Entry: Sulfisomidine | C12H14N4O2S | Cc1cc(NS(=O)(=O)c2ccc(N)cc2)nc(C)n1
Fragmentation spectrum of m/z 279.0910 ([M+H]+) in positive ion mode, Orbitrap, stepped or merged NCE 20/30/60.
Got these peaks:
(124.0867, 100) (279.0907, 61) (92.0491, 33) (204.0435, 30) (108.0440, 24) (156.0111, 19) (65.0382, 16) (186.0330, 12) (83.0599, 10) (110.0596, 5) (42.0336, 4) (80.0490, 4) (82.0521, 3) (122.0709, 2) (107.0599, 2)
